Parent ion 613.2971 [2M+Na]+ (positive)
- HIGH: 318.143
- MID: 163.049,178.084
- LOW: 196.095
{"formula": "C14H21N3O4", "fragments": "318.143 C14H21N3NaO4+; 178.084 C8H13NNaO2+", "groups": "carboxylic acid, amide, pyrazole", "smiles": "CCc1cc(C(=O)N(CCC(=O)O)CC2CCCO2)n[nH]1", "name": "3-[1-(5-ethyl-1H-pyrazol-3-yl)-N-[(oxolan-2-yl)methyl]formamido]propanoic acid", "instrument": "Bruker timsTOF Pro 2", "collision_energy": "20/40/60 eV combined", "ccs": "233.8"}
